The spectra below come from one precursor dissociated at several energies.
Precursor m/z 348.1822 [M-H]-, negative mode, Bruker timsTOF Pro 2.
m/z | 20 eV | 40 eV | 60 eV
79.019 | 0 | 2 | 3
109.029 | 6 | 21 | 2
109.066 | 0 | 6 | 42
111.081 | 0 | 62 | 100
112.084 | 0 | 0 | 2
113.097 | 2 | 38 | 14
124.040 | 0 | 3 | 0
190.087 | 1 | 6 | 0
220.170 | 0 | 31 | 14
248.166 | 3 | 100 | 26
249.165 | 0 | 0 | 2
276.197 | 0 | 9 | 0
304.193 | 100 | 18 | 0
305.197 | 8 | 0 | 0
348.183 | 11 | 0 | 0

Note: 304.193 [C18H26NO3-] is the top peak at low CE, replaced by 111.081 [C7H11O-] once the energy is high.
Question: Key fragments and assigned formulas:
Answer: 304.193 C18H26NO3-; 248.166 C15H22NO2-; 220.170 C14H22NO-; 113.097 C7H13O-; 111.081 C7H11O-; 109.066 C7H9O-; 109.029 C6H5O2-
Question: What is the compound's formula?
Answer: C19H27NO5
Question: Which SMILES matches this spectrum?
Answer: C1(C)CCC(OC2CCN(C(=O)c3cc(C)c(C(=O)O)o3)CC2)CC1
